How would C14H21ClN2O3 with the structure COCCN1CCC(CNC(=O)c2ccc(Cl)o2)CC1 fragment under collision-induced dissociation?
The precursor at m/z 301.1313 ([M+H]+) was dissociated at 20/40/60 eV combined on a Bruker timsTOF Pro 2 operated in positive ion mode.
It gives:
```
72.9843: 4.0 [C3H2Cl+]
98.0970: 8.0 [C6H12N+]
124.1130: 8.6 [C8H14N+]
128.9745: 59.5 [C5H2ClO2+]
156.1392: 34.1 [C9H18NO+]
269.1052: 9.9 [C13H18ClN2O2+]
301.1319: 100.0 [C14H22ClN2O3+]
```
Collision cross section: 170.1
